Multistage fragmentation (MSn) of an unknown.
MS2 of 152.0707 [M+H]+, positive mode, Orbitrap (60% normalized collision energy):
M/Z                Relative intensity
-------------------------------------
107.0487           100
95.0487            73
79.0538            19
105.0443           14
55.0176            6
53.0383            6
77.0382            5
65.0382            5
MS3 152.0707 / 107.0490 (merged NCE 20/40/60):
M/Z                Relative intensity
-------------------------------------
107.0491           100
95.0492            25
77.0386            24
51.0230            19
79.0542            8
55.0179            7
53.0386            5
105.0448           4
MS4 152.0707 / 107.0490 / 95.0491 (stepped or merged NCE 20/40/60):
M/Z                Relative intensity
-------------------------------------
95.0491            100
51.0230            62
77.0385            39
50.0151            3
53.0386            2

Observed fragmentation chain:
C8H10NO2+, minus CH3NO gives C7H7O+, minus C gives C6H7O+
Which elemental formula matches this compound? C8H9NO2
Name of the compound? 4-(Aminomethyl)benzoic acid
Structural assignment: NCc1ccc(C(=O)O)cc1
